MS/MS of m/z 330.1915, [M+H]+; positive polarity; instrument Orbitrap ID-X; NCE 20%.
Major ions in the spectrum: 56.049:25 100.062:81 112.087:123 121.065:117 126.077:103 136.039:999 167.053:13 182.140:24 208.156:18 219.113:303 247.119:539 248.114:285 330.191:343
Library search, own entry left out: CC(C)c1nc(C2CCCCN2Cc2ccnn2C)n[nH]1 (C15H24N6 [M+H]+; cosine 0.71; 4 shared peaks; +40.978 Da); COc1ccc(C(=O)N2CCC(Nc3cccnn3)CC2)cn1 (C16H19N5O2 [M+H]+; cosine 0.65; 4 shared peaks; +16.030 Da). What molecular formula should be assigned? C17H23N5O2. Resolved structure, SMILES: CCCn1cnnc1C1CCCCN1C(=O)c1ccc(OC)nc1.
